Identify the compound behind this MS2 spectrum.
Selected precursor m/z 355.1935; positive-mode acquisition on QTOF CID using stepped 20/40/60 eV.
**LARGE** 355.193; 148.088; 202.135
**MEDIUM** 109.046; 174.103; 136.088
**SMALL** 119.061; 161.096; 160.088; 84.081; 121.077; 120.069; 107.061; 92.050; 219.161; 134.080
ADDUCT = [M+H]+
NEUTRAL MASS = 354.1856
FRAGMENTS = 121.077 C7H9N2+; 109.046 C7H6F+; 84.081 C5H10N+
FORMULA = C20H23FN4O
GROUPS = amide, benzene ring, pyrrolidine, pyrimidine, aryl fluoride
SMILES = O=C(Cc1ccccc1F)NCC1CCCN1c1ncnc2c1CCC2
NAME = N-[(1-{5H,6H,7H-cyclopenta[d]pyrimidin-4-yl}pyrrolidin-2-yl)methyl]-2-(2-fluorophenyl)acetamide
